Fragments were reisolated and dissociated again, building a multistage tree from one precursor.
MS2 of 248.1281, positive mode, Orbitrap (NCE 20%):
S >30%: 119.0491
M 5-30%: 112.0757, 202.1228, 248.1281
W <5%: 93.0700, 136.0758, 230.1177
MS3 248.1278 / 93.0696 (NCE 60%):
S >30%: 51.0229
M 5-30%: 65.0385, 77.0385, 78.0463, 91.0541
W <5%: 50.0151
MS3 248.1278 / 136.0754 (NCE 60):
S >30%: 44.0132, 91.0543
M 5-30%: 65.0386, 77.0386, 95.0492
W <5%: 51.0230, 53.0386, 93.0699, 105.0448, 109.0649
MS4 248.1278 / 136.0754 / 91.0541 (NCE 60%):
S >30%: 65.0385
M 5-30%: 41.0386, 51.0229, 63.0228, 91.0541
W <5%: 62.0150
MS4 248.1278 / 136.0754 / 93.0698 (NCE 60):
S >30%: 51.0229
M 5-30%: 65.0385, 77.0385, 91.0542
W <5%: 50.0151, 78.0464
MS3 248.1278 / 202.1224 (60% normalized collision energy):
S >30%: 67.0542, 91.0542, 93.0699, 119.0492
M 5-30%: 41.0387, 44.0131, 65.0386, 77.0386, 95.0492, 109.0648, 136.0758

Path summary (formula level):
C14H18NO3+, minus C7H9NO3 gives C7H9+
C14H18NO3+, minus C6H8O2 gives C8H10NO+, minus CH3NO gives C7H7+
C14H18NO3+, minus C6H8O2 gives C8H10NO+, minus CHNO gives C7H9+
C14H18NO3+, minus CH2O2 gives C13H16NO+
ADDUCT	[M+H]+
FORMULA	C14H17NO3
SMILES	Cc1cccc(C(=O)NC2CCC(C(=O)O)C2)c1
NAME	3-(3-methylbenzamido)cyclopentane-1-carboxylic acid
